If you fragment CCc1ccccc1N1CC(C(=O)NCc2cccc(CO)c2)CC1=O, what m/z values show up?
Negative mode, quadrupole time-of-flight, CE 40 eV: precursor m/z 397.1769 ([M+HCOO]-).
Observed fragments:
abundant, 30-100%: m/z 218.0830
less abundant, 5-30%: m/z 98.0249; 188.0713; 190.0873
low abundance, 0-5%: m/z 216.0667; 200.0704; 134.0607
Collision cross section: 197.8
